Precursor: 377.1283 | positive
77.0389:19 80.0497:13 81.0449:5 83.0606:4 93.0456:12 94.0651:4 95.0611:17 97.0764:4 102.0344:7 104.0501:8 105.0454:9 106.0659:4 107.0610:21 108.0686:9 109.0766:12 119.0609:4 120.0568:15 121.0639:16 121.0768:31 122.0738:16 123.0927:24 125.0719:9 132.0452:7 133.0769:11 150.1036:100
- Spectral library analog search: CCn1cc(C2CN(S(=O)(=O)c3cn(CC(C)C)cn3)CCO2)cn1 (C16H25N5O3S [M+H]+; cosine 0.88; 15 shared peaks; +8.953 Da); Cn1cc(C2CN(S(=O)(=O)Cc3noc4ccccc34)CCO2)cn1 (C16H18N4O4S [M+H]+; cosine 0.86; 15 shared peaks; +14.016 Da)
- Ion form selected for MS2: [M+H]+
- Predicted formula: C17H20N4O4S
- Which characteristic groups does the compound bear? sulfonamide, benzene ring, morpholine, pyrazole
- Proposed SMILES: CCn1cc(C2CN(S(=O)(=O)Cc3noc4ccccc34)CCO2)cn1
- Instrument: Bruker timsTOF Pro 2
- Energy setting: 60 eV
- CCS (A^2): 187.1
